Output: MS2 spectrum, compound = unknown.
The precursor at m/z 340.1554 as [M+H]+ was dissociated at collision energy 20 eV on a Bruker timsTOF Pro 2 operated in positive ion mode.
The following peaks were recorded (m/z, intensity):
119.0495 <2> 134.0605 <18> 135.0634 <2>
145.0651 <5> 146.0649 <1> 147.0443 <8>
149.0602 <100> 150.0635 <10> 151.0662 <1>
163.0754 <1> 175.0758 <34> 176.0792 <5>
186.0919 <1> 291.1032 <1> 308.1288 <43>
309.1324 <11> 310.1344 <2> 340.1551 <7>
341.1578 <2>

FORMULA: C20H21NO4
GROUPS: amide; methoxy; benzene ring
SMILES: COCc1ccccc1C(=O)NCC1(c2ccc3c(c2)OCO3)CC1
